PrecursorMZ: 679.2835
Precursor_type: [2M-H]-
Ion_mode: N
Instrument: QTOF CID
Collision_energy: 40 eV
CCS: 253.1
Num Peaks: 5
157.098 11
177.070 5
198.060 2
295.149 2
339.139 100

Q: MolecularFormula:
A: C16H24N2O4S
Q: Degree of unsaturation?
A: 6
Q: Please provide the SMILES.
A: C1(NS(=O)(=O)Cc2c(C)cccc2C)CCN(CC(=O)O)CC1
